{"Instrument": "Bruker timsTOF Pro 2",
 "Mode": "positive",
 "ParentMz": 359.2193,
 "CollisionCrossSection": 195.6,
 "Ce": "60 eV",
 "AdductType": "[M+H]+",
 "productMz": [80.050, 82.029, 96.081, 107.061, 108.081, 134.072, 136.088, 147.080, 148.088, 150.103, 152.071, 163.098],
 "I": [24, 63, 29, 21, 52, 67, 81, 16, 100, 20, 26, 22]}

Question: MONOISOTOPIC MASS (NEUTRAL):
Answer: 358.2117
Question: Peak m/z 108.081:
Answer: C7H10N+
Question: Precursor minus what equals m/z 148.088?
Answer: C10H17N3O2
Question: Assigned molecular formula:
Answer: C18H26N6O2
Question: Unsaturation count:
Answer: 9
Question: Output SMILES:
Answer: CCCc1onc(C)c1C(=O)N1CC2(CN(C)CC2c2nnc(C)[nH]2)C1
